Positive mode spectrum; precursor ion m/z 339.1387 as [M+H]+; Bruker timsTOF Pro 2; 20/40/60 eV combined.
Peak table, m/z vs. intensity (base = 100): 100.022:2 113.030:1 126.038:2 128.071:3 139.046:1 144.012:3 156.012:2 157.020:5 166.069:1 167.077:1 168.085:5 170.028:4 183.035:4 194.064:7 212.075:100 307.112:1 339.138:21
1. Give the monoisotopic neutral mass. 338.1300
2. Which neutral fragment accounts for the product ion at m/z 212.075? C6H9NO2
3. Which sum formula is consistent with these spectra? C16H22N2O4S
4. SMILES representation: N1(C(=O)OC)CCC(OC(=O)c2sc(C3CCCC3)nc2C)C1
5. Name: 1-(methoxycarbonyl)pyrrolidin-3-yl 2-cyclopentyl-4-methyl-1,3-thiazole-5-carboxylate
